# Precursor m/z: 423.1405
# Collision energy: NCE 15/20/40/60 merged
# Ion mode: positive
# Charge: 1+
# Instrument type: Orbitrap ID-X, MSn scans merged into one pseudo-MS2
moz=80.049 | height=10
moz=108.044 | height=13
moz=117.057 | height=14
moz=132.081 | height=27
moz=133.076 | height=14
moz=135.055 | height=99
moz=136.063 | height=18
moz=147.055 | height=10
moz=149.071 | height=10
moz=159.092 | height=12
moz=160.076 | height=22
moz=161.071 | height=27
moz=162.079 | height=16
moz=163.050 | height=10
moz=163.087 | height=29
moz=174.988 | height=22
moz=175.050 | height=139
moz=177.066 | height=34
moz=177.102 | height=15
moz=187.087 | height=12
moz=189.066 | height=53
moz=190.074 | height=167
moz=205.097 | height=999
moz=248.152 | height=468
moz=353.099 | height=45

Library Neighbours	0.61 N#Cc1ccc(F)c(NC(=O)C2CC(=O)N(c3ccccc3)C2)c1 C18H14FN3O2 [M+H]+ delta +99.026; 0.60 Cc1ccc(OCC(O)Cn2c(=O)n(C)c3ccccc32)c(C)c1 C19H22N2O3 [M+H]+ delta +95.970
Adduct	[M+H]+
Formula	C20H26N2O4S2
Groups	lactam, aniline nitrogen, sulfonamide, benzene ring, thiophene
Smiles	CCCN1C(=O)C(C)(C)COc2ccc(NS(=O)(=O)c3ccc(CC)s3)cc21
